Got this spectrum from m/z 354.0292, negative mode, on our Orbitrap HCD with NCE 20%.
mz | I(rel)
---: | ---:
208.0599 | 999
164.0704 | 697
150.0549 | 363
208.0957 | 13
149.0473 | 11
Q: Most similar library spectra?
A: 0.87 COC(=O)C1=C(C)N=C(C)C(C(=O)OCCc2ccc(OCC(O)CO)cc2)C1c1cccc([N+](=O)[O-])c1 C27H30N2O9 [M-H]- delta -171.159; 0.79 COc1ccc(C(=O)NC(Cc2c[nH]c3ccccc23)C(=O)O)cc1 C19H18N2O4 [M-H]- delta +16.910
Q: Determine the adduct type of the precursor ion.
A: [M-H]-
Q: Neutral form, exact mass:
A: 355.0378
Q: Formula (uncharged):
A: C16H15Cl2NO4
Q: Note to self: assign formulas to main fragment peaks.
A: 208.0599 C10H10NO4-, 164.0704 C9H10NO2-, 150.0549 C8H8NO2-
Q: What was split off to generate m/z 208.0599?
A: C6H4Cl2
Q: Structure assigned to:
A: 4-(2,3-Dichlorophenyl)-5-(methoxycarbonyl)-2,6-dimethyl-1,4-dihydropyridine-3-carboxylic acid
Q: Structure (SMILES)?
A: COC(=O)C1=C(C)NC(C)=C(C(=O)O)C1c1cccc(Cl)c1Cl
